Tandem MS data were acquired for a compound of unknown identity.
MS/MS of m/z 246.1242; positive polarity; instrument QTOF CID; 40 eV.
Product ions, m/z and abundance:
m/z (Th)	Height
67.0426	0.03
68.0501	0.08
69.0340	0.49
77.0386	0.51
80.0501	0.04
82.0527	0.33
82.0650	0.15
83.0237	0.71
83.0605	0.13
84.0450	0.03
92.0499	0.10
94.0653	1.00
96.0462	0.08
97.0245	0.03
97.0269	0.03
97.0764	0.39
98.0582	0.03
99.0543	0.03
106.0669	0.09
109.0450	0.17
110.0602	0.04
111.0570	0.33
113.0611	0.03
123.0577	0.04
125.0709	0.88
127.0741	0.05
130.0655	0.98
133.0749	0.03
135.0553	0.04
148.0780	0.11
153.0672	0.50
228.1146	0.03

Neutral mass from [M+H]+: 246.1242 - 1.0073 = 245.1169 Da.
Exam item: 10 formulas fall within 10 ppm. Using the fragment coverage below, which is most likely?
C13H15N3O2 +2.0 ppm, 92%
C10H16FN3O3 -2.6 ppm, 85%
C11H20NO3P -4.7 ppm, 45%
C8H16ClN7 +5.5 ppm, 69%
Preferred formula C13H15N3O2 -- +2.0 ppm, RDBE 8, strongest fragment support.
Peak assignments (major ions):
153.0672 C7H9N2O2+, loss of C6H7N
130.0655 C9H8N+, loss of C4H8N2O2
125.0709 C6H9N2O+, loss of C7H7NO
94.0653 C6H8N+, loss of C7H8N2O2
83.0237 C3H3N2O+, loss of C10H13NO
77.0386 C6H5+, loss of C7H11N3O2; phenyl
69.0340 C4H5O+, loss of C9H11N3O
Identification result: 4-(3-methyl-1,2,4-oxadiazol-5-yl)-N-phenylbutanamide (C13H15N3O2) with SMILES N(C(=O)CCCc1nc(C)no1)c1ccccc1.
